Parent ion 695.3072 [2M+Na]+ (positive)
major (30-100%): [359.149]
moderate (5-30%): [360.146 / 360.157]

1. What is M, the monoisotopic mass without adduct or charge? 336.1586
2. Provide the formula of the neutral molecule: C19H20N4O2
3. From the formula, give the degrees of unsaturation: 12
4. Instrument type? Bruker timsTOF Pro 2
5. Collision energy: 20 eV
6. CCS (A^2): 255.4
